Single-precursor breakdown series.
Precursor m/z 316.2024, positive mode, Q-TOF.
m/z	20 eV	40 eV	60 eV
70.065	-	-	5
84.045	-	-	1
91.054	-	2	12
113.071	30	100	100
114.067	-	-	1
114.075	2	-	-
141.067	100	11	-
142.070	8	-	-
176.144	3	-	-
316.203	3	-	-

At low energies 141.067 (C6H9N2O2+) dominates the spectrum; 113.071 (C5H9N2O+) does so at high energies.
Question: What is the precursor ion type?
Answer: [M+H]+
Question: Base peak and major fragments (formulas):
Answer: 141.067 C6H9N2O2+, 113.071 C5H9N2O+, 91.054 C7H7+
Question: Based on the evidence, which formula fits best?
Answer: C18H25N3O2
Question: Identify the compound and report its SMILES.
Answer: O=C(CN1CCCNC1=O)NC1CCCC1Cc1ccccc1
